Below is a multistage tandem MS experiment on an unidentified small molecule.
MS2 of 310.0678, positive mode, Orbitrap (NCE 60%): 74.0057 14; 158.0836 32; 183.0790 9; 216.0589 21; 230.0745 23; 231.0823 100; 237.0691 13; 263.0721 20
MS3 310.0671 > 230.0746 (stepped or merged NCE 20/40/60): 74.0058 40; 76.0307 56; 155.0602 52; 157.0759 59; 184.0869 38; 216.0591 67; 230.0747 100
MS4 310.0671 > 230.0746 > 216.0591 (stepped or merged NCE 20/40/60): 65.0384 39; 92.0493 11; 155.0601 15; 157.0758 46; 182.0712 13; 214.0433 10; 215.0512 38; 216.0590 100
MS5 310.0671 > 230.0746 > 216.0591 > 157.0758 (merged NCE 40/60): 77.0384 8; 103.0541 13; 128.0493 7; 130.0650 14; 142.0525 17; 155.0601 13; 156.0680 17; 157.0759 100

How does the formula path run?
C13H16N3O2S2+ -(CH4O2S)-> C12H12N3S+ -(CH2)-> C11H10N3S+ -(CHNS)-> C10H9N2+
{"adduct": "[M+H]+", "formula": "C13H15N3O2S2", "smiles": "CSc1ncc(C)c(Nc2ccc(S(C)(=O)=O)cc2)n1", "name": "N-(4-methanesulfonylphenyl)-5-methyl-2-(methylsulfanyl)pyrimidin-4-amine"}
